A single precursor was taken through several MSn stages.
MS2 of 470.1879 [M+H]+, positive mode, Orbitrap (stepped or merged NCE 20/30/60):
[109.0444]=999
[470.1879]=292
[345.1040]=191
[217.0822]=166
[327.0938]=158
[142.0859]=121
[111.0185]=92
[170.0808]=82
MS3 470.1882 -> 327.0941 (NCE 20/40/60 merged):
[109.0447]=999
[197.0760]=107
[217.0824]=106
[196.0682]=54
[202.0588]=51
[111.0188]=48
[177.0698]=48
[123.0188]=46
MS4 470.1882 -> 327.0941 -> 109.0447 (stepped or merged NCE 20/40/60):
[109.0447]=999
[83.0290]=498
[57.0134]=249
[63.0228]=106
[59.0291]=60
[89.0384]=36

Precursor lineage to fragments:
C25H26F2N3O4+ -(C7H13NO2)-> C18H13F2N2O2+ -(C11H7FN2O2)-> C7H6F+
formula: C25H25F2N3O4
smiles: c1c(F)cccc1COc1nn(Cc2cccc(F)c2)cc1C(=O)N1CCC(C(=O)OC)CC1
